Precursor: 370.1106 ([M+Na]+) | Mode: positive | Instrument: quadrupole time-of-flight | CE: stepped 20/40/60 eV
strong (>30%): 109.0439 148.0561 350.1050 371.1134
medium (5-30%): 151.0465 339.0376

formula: C18H19ClFN3O
smiles: O=C(CCc1ncccn1)N1CCC(F)(c2ccccc2Cl)CC1
name: 1-[4-(2-chlorophenyl)-4-fluoropiperidin-1-yl]-3-(pyrimidin-2-yl)propan-1-one
